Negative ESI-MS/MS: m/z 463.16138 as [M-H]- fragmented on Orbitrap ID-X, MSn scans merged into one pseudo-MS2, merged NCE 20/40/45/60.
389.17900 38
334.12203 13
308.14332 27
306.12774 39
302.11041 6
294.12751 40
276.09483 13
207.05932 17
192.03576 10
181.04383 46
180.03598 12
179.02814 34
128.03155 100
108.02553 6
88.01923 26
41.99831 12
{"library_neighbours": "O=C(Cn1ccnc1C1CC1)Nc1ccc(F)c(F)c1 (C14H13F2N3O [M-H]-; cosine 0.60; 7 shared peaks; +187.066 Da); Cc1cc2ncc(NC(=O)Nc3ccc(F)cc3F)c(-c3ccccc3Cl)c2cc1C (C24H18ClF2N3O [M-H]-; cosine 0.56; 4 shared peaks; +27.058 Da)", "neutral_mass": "464.1694", "formula": "C22H26F2N4O3S", "diagnostic_ions": "41.99831 = cyanate", "smiles": "O=C(CSc1nc(=O)n(CCN2CCOCC2)c2c1CCCC2)Nc1ccc(F)c(F)c1"}
